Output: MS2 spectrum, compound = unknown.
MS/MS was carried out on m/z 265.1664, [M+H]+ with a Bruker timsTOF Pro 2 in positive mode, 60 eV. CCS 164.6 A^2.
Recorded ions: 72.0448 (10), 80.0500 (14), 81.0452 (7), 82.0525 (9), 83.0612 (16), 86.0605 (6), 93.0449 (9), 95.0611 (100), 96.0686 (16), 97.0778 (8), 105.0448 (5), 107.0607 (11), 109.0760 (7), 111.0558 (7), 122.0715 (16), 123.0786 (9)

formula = C13H20N4O2
smiles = C=C(C)CNC(=O)N1CCOC(c2ccnn2C)C1
name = 2-(1-methyl-1H-pyrazol-5-yl)-N-(2-methylprop-2-en-1-yl)morpholine-4-carboxamide
